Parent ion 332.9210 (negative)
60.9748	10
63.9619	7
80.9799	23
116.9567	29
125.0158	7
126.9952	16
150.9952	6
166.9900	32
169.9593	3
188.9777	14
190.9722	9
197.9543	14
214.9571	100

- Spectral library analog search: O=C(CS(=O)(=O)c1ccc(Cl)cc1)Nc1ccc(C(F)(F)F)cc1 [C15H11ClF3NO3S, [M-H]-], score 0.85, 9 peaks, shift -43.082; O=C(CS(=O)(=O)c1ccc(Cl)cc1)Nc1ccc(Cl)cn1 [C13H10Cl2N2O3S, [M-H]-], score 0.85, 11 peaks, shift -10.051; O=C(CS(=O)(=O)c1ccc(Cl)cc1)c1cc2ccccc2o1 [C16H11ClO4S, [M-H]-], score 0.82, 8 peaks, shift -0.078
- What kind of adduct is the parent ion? [M-H]-
- Neutral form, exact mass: 333.9292
- Assigned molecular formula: C12H8Cl2O3S2
- Structure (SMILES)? O=C(CS(=O)(=O)c1ccc(Cl)cc1)c1ccc(Cl)s1
- MS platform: Orbitrap ID-X
- Energy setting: NCE 60
